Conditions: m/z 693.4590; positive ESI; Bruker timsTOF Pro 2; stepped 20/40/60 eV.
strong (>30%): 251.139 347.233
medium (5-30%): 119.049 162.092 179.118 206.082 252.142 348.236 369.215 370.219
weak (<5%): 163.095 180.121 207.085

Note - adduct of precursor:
[2M+H]+
Molecular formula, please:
C20H30N2O3
Elemental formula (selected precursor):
C40H61N4O6+
Annotate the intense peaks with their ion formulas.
347.233 C20H31N2O3+; 251.139 C13H19N2O3+; 206.082 C11H12NO3+; 179.118 C10H15N2O+; 162.092 C10H12NO+; 119.049 C8H7O+
Which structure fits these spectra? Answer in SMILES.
CC(OC1CCCCCC1)C(=O)NCc1cccc(C(=O)N(C)C)c1
